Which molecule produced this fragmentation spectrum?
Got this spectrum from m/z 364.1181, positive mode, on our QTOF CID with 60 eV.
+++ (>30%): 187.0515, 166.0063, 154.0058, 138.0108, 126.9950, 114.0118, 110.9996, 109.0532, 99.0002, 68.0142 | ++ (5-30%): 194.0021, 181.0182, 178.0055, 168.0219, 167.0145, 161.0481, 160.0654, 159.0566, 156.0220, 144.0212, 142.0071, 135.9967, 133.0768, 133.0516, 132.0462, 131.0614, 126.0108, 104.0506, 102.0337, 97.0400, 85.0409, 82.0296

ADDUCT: [M+H]+
FORMULA: C16H18ClN5O3
NAME: 1-(carbamoylmethyl)-N-[5-chloro-2-(cyclobutylmethoxy)phenyl]-1H-1,2,3-triazole-4-carboxamide
SMILES: NC(=O)Cn1cc(C(=O)Nc2cc(Cl)ccc2OCC2CCC2)nn1
